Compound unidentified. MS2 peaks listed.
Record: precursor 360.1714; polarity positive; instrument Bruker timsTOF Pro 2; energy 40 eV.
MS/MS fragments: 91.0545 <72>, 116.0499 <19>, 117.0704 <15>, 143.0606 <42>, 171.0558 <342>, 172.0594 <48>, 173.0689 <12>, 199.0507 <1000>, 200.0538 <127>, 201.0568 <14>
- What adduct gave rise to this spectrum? [M+H]+
- Mass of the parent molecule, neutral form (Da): 359.1634
- Formula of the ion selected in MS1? C22H22N3O2+
- Fragment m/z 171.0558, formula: C10H7N2O+
- m/z 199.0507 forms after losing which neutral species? C11H15N
- Indicative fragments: 91.0545 = benzyl/tropylium
- Formula: C22H21N3O2
- Unsaturation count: 14
- Can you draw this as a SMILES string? O=C(c1cccc(Oc2cnccn2)c1)N1CCCC1Cc1ccccc1
